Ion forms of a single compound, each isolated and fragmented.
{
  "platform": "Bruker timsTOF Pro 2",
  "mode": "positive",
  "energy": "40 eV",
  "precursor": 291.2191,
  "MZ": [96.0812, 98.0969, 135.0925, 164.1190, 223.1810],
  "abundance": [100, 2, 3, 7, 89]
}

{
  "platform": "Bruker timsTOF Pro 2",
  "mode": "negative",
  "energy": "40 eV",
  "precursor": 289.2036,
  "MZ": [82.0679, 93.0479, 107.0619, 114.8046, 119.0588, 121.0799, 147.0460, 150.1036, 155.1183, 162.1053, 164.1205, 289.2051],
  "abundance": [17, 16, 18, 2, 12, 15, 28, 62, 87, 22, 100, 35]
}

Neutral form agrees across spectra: 290.2118 from 291.2191 as [M+H]+, 290.2109 from 289.2036 as [M-H]-.
FORMULA: C16H26N4O
FRAGMENTS: from the [M-H]- precursor, 164.1205 C9H14N3-; 162.1053 C9H12N3-; 155.1183 C8H15N2O-; 150.1036 C8H12N3-; 147.0460 C7H5N3O-
SMILES: O=C(CN1CCCCC1c1ncc[nH]1)NC1CCCCC1
